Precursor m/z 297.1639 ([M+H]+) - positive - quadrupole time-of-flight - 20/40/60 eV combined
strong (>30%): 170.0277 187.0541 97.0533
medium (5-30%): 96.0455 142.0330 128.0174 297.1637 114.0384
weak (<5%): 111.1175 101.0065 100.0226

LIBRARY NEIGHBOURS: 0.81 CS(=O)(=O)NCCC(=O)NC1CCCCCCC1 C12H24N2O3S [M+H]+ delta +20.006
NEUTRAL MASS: 296.1558
CANDIDATE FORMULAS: C15H24N2O2S (+2.6 ppm), C14H29ClO2S (-3.6 ppm), C12H23ClF2N4 (-4.4 ppm); 22 CHNOPSFCl formulas within 10 ppm
FORMULA: C15H24N2O2S
FRAGMENTS: 170.0277 C7H8NO2S+; 142.0330 C6H8NOS+; 128.0174 C5H6NOS+; 114.0384 C5H8NS+; 111.1175 C8H15+; 101.0065 C4H5OS+; 97.0533 C5H7NO+; 96.0455 C5H6NO+
SMILES: Cc1cc(CSCC(=O)NC2CCCCCCC2)on1
NAME: N-cyclooctyl-2-{[(3-methyl-1,2-oxazol-5-yl)methyl]sulfanyl}acetamide
